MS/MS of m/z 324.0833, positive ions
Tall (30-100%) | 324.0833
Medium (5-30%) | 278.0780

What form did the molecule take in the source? [M+H]+. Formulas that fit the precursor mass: C10H13F3N5O2P (+0.4 ppm), C14H17N3O2S2 (-0.6 ppm), C13H17Cl2F2N3 (-2.3 ppm), C7H14F4N5O3P (-3.1 ppm); 38 CHNOPSFCl formulas within 5 ppm. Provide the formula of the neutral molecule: C14H17N3O2S2. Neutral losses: CH2O2 (formic acid (or H2O + CO)) to 278.0780. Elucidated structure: C1CCCc2c1sc1nc(SC)nc(N(C)CC(=O)O)c21. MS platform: Orbitrap ID-X. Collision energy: 20% (normalized).
